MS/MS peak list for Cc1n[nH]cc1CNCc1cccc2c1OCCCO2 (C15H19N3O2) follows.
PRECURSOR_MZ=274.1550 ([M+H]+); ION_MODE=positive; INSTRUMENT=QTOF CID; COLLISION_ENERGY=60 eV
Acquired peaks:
mass	INTENSITY	label
68.0505	3
77.0394	45	C6H5+
79.0550	16	C6H7+
91.0548	11	C7H7+
94.0424	3	C4H4N3+
95.0611	100	C5H7N2+
105.0342	19	C7H5O+
105.0712	2	C8H9+
107.0499	10	C7H7O+
115.0551	9	C9H7+
117.0703	6	C9H9+
122.0370	3
123.0448	13	C7H7O2+
135.0449	64	C8H7O2+
163.0761	7	C10H11O2+
